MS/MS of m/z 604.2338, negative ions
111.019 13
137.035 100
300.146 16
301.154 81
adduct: [M+Cl]-
formula: C32H35N5O5
precursor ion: C32H35ClN5O5-
rdbe: 18
name: ML-18
smiles: COc1ccc(C2(CNC(=O)C(Cc3c[nH]c4ccccc34)NC(=O)Nc3ccc([N+](=O)[O-])cc3)CCCCC2)cc1
instrument: Orbitrap ID-X
collision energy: NCE 60
